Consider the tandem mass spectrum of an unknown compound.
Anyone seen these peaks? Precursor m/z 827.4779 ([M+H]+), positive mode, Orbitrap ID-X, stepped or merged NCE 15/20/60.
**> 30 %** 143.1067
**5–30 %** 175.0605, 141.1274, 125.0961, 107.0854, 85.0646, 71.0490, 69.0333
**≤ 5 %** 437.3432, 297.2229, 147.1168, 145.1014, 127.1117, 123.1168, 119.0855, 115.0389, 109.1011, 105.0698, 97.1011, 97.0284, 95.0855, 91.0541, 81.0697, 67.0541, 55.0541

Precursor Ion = C43H71O15+
Fragments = 175.0605 C7H11O5+, 143.1067 C8H15O2+, 141.1274 C9H17O+, 125.0961 C8H13O+, 107.0854 C8H11+, 85.0646 C5H9O+, 71.0490 C4H7O+, 69.0333 C4H5O+
Formula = C43H70O15
Class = Lipids and lipid-like molecules > Steroids and steroid derivatives > Steroidal glycosides
Smiles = CC(=O)OC1C(O)COC(OC2CCC34CC35CCC3(C)C(C6(C)CCC(C(C)(C)O)O6)C(O)CC3(C)C5CC(OC3OC(CO)C(O)C(O)C3O)C4C2(C)C)C1O
Name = Isoastragaloside II
Reported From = Astragalus mongholicus, Astragalus membranaceus and others
